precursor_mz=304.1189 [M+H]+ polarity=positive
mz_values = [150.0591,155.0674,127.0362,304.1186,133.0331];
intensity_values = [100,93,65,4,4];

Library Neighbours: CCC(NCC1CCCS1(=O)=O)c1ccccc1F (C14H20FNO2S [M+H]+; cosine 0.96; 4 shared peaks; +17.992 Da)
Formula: C14H19F2NO2S
Precursor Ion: C14H20F2NO2S+
Rdbe: 5
Smiles: CCC(NCC1CCCS1(=O)=O)c1ccc(F)cc1F
Instrument: Bruker timsTOF Pro 2
Collision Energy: 20 eV
Ccs: 165.9
